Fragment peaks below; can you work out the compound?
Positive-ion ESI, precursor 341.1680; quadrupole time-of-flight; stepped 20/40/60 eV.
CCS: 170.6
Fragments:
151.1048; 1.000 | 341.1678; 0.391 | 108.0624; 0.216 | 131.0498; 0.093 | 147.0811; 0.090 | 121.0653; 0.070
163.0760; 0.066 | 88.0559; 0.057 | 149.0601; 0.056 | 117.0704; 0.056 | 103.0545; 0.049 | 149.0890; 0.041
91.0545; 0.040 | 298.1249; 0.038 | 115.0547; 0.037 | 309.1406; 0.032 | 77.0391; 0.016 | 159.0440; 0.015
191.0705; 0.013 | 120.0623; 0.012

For [M+H]+ the neutral molecule weighs 341.1680 - 1.0073 = 340.1607.
45 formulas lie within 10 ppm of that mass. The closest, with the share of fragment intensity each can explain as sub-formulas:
C12H20N8O4 -0.1 ppm, 86%
C18H26FO3P +1.1 ppm, 84%
C17H22F2N2O3 +2.6 ppm, 100%
m/z 88.0559 fits C17H22F2N2O3 (as C4H7FN+) and rules out C12H20N8O4.
Best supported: C17H22F2N2O3, mass error +2.6 ppm, RDBE 7.
Main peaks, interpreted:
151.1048 C6H13F2N2+, loss of C11H10O3
149.0601 C9H9O2+, loss of C8H14F2N2O
121.0653 C8H9O+, loss of C9H14F2N2O2
117.0704 C9H9+, loss of C8H14F2N2O3
108.0624 C4H8F2N+, loss of C13H15NO3
103.0545 C8H7+, loss of C9H16F2N2O3
88.0559 C4H7FN+, loss of C13H16FNO3
Structural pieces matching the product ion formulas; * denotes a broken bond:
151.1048 *N1CCN(CC(F)F)CC1
149.0601 *Cc1ccc(C(=O)OC)cc1
121.0653 *Cc1ccc(C(*)=O)cc1
103.0545 *CCc1ccc(*)cc1
Pretty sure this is COC(=O)c1ccc(CCC(=O)N2CCN(CC(F)F)CC2)cc1 - formula checks out as C17H22F2N2O3.
